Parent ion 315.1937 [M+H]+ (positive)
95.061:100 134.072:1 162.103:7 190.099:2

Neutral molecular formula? C16H22N6O. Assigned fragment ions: 162.103 C9H12N3+; 95.061 C5H7N2+. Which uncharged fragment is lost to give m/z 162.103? C7H11N3O. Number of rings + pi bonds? 9. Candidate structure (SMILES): CN(Cc1cnn(C)c1)C(=O)C1CCCN(c2cnccn2)C1. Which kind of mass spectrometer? Bruker timsTOF Pro 2. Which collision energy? 40 eV. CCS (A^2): 176.3.
